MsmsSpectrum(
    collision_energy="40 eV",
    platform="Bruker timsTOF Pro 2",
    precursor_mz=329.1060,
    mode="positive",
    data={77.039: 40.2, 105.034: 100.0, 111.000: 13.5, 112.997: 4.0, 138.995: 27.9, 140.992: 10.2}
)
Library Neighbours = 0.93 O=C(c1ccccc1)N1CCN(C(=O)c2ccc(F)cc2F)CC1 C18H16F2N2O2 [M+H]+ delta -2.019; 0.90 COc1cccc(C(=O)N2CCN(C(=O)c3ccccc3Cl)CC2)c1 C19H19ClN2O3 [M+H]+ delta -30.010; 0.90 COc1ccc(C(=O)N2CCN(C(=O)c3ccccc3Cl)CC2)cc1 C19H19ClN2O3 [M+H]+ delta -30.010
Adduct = [M+H]+
Formula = C18H17ClN2O2
Fragments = 138.995 C7H4ClO+, 111.000 C6H4Cl+, 105.034 C7H5O+, 77.039 C6H5+
Smiles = O=C(c1ccccc1)N1CCN(C(=O)c2cccc(Cl)c2)CC1
